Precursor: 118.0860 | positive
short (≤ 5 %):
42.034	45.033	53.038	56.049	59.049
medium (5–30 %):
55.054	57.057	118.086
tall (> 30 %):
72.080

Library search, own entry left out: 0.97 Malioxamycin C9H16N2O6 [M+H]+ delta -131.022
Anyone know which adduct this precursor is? [M+H]+
Formulas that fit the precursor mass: C5H11NO2 (-2.2 ppm)
Formula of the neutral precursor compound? C5H11NO2
What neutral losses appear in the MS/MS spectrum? CH2O2 (formic acid (or H2O + CO)) to 72.080
Which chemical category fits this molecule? Carboxylic acids and derivatives / Amino acids, peptides, and analogues
Give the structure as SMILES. CC(C)C(N)C(=O)O
Give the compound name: L-valine
Known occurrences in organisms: Caenorhabditis elegans, Pisum sativum and 25 more
MS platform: Orbitrap ID-X
Which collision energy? stepped or merged NCE 15/20/60
